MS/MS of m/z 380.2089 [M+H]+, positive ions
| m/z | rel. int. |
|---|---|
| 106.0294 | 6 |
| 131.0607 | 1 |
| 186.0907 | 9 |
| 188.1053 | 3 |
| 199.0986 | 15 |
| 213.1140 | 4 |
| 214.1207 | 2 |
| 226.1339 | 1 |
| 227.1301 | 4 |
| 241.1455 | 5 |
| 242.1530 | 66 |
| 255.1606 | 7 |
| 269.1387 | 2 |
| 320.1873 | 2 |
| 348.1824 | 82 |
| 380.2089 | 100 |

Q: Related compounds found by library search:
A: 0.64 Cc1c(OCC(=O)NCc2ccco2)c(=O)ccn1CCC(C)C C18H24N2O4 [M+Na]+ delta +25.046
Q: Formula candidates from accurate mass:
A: C18H34FNO2S2 (+0.3 ppm), C21H25N5O2 (+2.1 ppm), C20H29NO6 (+5.6 ppm); 43 CHNOPSFCl formulas within 10 ppm
Q: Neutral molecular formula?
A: C21H25N5O2
Q: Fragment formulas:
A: 348.1824 C20H22N5O+; 255.1606 C15H19N4+; 199.0986 C11H11N4+
Q: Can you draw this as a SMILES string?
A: COC(=O)c1cc(CNc2cc(-c3nnc4n3CCCCC4)ccc2C)c[nH]1
Q: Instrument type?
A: Bruker timsTOF Pro 2
Q: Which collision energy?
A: 20/40/60 eV combined
Q: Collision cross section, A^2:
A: 191.6
